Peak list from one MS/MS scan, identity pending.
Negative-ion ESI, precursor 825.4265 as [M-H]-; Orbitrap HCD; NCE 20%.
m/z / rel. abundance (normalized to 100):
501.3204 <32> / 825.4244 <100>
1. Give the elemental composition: C42H66O16
2. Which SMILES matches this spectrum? CC1CCC2(C(=O)OC3OC(COC4OC(CO)C(O)C(O)C4O)C(O)C(O)C3O)CCC3(C)C(=CCC4C5(C)CCC(O)C(C)(C(=O)O)C5CCC43C)C2C1(C)O
